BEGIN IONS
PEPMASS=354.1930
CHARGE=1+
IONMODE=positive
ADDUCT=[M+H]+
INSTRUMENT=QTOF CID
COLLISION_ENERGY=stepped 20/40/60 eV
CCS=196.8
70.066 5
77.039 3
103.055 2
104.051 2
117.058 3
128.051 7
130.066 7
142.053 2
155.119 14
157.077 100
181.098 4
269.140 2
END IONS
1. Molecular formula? C19H23N5O2
2. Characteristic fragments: 77.039 = phenyl; 70.066 = pyrrolinium (proline/pyrrolidine immonium)
3. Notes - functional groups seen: amide; urea; benzene ring; pyrrolidine; pyrazole
4. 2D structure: O=C(NC1CC1)C1CCCN1C(=O)NCc1cnn(-c2ccccc2)c1
